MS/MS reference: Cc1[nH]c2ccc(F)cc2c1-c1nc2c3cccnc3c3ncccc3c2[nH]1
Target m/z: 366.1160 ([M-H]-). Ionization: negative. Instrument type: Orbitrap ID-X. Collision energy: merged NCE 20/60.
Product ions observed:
strong (>30%): 366.114 351.091
medium (5-30%): 350.083
weak (<5%): 365.106 364.099
